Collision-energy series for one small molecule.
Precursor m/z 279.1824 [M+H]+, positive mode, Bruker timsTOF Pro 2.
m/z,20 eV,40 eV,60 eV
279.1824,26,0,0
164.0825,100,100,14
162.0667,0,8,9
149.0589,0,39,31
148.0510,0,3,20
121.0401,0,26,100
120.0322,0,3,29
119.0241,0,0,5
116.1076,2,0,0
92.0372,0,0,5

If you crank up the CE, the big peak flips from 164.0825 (C8H10N3O+) to 121.0401 (C6H5N2O+).
Q: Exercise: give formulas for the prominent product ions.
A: 164.0825 C8H10N3O+, 148.0510 C7H6N3O+, 121.0401 C6H5N2O+, 120.0322 C6H4N2O+
Q: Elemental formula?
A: C14H22N4O2
Q: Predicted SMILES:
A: CC1CN(C(=O)Nc2ccc(N(C)C)nc2)CC(C)O1
